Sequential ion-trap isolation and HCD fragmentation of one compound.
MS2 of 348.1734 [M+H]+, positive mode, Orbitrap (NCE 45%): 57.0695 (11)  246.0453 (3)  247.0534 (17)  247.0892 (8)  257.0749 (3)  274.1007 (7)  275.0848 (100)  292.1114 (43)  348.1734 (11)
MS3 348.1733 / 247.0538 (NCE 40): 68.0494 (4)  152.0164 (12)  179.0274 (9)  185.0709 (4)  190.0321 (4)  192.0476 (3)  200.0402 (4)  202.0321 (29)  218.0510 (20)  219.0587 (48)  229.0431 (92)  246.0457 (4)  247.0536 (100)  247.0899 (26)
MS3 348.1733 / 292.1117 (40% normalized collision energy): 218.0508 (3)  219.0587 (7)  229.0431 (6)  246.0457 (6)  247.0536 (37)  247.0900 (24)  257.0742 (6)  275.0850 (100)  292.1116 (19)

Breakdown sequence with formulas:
C18H26N3O2S+, minus C6H15N gives C12H11N2O2S+
C18H26N3O2S+, minus C4H8 gives C14H18N3O2S+
- What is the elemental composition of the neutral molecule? C18H25N3O2S
- Output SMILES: CCOc1ccc2nc(N3CCC(C(=O)NC(C)(C)C)C3)sc2c1
